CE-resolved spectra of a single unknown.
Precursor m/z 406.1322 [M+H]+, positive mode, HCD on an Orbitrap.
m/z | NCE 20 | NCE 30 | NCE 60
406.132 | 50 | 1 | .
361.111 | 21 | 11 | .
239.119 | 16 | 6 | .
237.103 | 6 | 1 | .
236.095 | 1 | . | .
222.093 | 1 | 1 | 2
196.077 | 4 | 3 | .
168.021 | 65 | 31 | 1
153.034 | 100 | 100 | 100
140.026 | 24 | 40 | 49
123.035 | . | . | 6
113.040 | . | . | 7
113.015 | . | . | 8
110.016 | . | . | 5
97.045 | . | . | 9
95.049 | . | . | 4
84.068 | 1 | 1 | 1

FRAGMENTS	361.111 C19H19ClFN2O2+, 239.119 C12H16FN2O2+, 168.021 C8H7ClNO+, 153.034 C8H6FO2+, 140.026 C7H7ClN+
FORMULA	C20H21ClFN3O3
SMILES	COc1ccc(F)cc1C(=O)N1CCN(C(C(N)=O)c2ccc(Cl)cc2)CC1
